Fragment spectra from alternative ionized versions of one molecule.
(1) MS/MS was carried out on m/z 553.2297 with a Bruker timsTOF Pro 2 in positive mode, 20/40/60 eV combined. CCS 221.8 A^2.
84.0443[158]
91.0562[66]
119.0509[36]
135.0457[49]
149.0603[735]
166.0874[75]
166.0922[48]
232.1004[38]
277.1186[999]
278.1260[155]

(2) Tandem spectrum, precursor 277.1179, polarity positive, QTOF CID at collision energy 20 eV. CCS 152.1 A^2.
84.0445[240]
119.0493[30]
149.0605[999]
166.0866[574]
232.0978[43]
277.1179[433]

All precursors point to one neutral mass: 276.1112 from 553.2297 as [2M+H]+, 276.1106 from 277.1179 as [M+H]+.
What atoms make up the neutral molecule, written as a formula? C14H16N2O4
Can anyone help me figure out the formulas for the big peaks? from the [2M+H]+ precursor, 277.1186 C14H17N2O4+, 166.0874 C9H12NO2+, 149.0603 C9H9O2+, 91.0562 C7H7+, 84.0443 C4H6NO+
Canonical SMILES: O=C1CCC(C(=O)NCCc2ccc3c(c2)OCO3)N1
